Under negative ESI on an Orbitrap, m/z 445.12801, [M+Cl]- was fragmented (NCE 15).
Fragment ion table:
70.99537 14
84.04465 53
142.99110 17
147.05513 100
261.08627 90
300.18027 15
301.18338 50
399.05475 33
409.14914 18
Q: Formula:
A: C21H22N4O5
Q: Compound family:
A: Amino acids, peptides, and analogues
Q: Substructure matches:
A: amide; lactam; urea; benzene ring
Q: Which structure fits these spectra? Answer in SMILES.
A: O=C(CCCNC(=O)N1CC(=O)Nc2ccccc21)NCc1ccc2c(c1)OCO2
